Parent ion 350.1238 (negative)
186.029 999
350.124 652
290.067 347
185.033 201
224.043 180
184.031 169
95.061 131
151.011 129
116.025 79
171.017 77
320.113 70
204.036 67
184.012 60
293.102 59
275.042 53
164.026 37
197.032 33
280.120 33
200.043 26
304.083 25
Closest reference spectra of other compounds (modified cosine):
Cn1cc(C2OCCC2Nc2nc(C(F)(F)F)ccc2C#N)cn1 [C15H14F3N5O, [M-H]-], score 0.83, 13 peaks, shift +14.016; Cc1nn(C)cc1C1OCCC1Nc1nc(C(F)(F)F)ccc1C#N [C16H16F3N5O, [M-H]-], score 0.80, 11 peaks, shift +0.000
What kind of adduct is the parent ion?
[M-H]-
Formula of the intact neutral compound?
C16H16F3N5O
Main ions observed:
290.067 C13H7F3N5-, 224.043 C10H5F3N3-, 186.029 C7H3F3N3-, 185.033 C8H4F3N2-, 95.061 C5H7N2-
Detected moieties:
nitrile, pyridine, pyrazole, trifluoromethyl
Which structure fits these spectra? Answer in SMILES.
Cc1c(C2OCCC2Nc2nc(C(F)(F)F)ccc2C#N)cnn1C
MS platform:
Bruker timsTOF Pro 2
Energy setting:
40 eV
CCS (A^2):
177.4
